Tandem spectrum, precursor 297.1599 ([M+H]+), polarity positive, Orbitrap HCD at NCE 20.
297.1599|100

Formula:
C18H20N2O2
Double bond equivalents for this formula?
10
